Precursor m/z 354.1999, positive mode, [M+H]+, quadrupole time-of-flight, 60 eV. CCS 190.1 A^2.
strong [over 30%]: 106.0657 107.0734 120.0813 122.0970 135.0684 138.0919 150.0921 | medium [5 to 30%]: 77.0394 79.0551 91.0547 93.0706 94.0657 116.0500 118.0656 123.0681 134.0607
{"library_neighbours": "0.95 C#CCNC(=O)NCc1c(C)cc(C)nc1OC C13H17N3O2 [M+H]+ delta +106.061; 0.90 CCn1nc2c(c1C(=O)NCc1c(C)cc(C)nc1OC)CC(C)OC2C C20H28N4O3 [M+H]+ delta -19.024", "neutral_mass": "353.1915", "formula": "C18H25F2N3O2", "precursor_ion": "C18H26F2N3O2+", "fragments": "135.0684 C8H9NO+, 120.0813 C8H10N+, 118.0656 C8H8N+, 107.0734 C7H9N+, 91.0547 C7H7+", "smiles": "COc1nc(C)cc(C)c1CNC(=O)NC1CCC2(CC1)CC2(F)F"}
